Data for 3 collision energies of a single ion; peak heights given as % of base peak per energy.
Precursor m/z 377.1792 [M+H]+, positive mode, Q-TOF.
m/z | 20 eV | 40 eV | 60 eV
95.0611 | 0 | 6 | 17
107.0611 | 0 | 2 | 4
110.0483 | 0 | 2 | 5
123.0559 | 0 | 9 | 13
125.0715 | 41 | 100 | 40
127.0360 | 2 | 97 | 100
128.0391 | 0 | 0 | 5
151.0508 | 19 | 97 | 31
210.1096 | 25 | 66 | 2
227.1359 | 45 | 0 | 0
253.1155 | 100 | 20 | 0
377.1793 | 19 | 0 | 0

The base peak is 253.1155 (C13H15F2N2O+) when the collision energy is low and 127.0360 (C7H5F2+) when it is high.
1. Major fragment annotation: 253.1155 C13H15F2N2O+, 227.1359 C12H17F2N2+, 210.1096 C12H14F2N+, 151.0508 C7H7N2O2+, 127.0360 C7H5F2+
2. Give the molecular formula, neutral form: C19H22F2N4O2
3. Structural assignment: Cn1cccc(NC(=O)NC2CCCN(Cc3c(F)cccc3F)C2)c1=O
